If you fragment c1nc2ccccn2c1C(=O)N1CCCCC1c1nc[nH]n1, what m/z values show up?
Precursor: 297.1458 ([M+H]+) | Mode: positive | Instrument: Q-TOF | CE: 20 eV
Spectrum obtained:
#mz|Relative intensity
119.061|0.395
136.087|0.021
145.040|0.271
179.093|0.412
228.114|0.023
297.146|1.000
CCS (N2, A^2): 169.2
